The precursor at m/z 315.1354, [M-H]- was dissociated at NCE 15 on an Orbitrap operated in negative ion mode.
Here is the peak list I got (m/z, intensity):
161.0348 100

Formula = C17H20N2O4
Smiles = O=C(CCn1[nH]c(=O)c2ccccc2c1=O)OC1CCCCC1
